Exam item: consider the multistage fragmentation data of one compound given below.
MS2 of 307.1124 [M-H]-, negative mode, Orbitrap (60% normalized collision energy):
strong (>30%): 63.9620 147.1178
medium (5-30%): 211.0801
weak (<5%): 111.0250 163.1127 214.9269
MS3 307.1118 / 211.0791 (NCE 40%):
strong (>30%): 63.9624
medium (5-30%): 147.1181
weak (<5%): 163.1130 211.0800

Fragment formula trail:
C15H19N2O3S-, minus C4H4N2O gives C11H15O2S-
Molecular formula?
C15H20N2O3S
2D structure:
S(=O)(=O)(Nc1cnoc1C)c1cc(C(C)(C)C)ccc1C
